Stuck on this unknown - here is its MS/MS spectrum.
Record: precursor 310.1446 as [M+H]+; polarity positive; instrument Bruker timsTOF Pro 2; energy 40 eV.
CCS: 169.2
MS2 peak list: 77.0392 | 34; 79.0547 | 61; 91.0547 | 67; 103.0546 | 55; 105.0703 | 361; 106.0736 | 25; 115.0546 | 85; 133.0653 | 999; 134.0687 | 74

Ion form [M+H]+; neutral M computed as 310.1446 - 1.0073 = 309.1373.
Note: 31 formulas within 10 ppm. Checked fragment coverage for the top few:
C12H19N7OS +0.5 ppm, 94%
C16H20FNO4 -1.0 ppm, 94%
C19H19NO3 +2.7 ppm, 94%
C14H20ClN5O +5.5 ppm, 94%
C13H20N5O2P +6.0 ppm, 94%
Fragment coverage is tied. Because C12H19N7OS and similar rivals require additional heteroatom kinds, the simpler C19H19NO3 is chosen (+2.7 ppm; RDBE 11).
Going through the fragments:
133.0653 C9H9O+, loss of C10H11NO2
115.0546 C9H7+, loss of C10H13NO3
105.0703 C8H9+, loss of C11H11NO3
103.0546 C8H7+, loss of C11H13NO3
91.0547 C7H7+, loss of C12H13NO3; benzyl/tropylium
79.0547 C6H7+, loss of C13H13NO3
77.0392 C6H5+, loss of C13H15NO3; phenyl
The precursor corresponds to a C19H19NO3 species with structure c1cccc(CC)c1C(=O)N1CCc2cccc(C(=O)O)c2C1.
